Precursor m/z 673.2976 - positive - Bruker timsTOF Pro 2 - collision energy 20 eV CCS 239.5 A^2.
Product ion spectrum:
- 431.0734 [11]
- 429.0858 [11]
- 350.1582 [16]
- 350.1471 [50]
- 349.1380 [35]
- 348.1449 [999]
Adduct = [2M+Na]+
Formula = C17H19N5O2
Precursor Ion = C34H38N10NaO4+
